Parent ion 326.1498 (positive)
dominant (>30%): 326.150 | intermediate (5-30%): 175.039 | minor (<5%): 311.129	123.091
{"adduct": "[M+H]+", "candidate_formulas": "C10H20F5N3O3 (+0.1 ppm), C18H19N3O3 (-0.4 ppm), C13H20ClN7O (+2.3 ppm), C13H22F3N3OS (-3.2 ppm), C13H19F4N3O2 (+3.6 ppm); 18 CHNOPSFCl formulas within 5 ppm", "formula": "C18H19N3O3", "precursor_ion": "C18H20N3O3+", "fragments": "175.039 C10H7O3+", "smiles": "c1c(C(=O)N2CC(Cn3ccnc3C)C2)oc2c(OC)cccc12", "instrument": "Orbitrap ID-X", "collision_energy": "NCE 20"}
